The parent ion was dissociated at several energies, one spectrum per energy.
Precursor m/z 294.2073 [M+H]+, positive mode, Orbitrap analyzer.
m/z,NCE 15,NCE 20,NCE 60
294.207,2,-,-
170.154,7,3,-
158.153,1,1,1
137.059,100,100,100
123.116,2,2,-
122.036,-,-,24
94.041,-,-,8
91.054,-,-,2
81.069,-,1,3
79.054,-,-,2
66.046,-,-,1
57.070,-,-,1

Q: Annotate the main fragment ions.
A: 137.059 C8H9O2+; 122.036 C7H6O2+
Q: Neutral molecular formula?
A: C17H27NO3
Q: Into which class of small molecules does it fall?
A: Benzenoids / Phenols
Q: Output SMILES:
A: COc1cc(CNC(=O)CCCCCC(C)C)ccc1O
Q: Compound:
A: Nordihydrocapsaicin
